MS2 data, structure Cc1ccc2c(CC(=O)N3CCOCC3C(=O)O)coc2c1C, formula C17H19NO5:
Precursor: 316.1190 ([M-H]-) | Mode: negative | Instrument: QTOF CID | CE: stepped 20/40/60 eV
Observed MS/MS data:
129.0714 4 = C10H9-
130.0510 100 = C5H8NO3-
157.0661 12 = C11H9O-
159.0811 12 = C11H11O-
185.0610 26 = C12H9O2-
203.0714 45
272.1294 7 = C16H18NO3-
316.1208 8 = C17H18NO5-
